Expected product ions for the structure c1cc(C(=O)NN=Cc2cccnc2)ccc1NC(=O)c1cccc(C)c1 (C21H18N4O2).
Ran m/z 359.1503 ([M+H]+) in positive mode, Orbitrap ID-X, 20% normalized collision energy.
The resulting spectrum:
359.1500 100 C21H19N4O2+
119.0490 78 C8H7O+
238.0863 45 C15H12NO2+
120.0442 9 C7H6NO+
341.1394 7 C21H17N4O+
105.0446 5 C6H5N2+
